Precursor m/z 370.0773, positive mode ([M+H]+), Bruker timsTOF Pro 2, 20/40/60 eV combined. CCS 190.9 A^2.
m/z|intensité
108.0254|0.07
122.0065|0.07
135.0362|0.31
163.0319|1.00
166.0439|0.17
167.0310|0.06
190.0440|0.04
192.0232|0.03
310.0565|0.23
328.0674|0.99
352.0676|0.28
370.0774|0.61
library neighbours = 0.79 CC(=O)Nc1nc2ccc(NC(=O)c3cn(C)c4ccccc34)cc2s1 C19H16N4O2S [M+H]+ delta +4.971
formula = C17H12FN5O2S
groups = amide, benzene ring, imidazole, thiazole, aryl fluoride
name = N-(2-acetamido-1,3-benzothiazol-6-yl)-6-fluoro-1H-1,3-benzodiazole-4-carboxamide
smiles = CC(=O)Nc1nc2ccc(NC(=O)c3cc(F)cc4[nH]cnc34)cc2s1
